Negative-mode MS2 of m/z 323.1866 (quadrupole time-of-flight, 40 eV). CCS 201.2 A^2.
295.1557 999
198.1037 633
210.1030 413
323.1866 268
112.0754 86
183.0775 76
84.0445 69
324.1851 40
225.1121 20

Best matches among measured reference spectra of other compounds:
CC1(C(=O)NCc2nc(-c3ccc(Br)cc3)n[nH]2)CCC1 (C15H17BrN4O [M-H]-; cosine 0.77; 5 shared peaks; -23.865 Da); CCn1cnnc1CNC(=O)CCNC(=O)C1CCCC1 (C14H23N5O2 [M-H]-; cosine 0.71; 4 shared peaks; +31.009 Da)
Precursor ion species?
[M-H]-
Formula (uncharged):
C19H24N4O
What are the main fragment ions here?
295.1557 C17H19N4O-; 210.1030 C13H12N3-; 198.1037 C12H12N3-; 183.0775 C11H9N3-; 112.0754 C6H10NO-; 84.0445 C4H6NO-
Give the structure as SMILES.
CC1(C(=O)N2CCC(c3cc(-c4ccncc4)[nH]n3)CC2)CCC1
